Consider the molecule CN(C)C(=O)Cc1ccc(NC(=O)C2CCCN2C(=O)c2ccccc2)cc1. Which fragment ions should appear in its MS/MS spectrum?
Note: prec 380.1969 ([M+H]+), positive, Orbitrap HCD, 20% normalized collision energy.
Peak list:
5-30%	105.0337 [C7H5O+]
>30%	174.0915 [C11H12NO+]	202.0864 [C12H12NO2+]
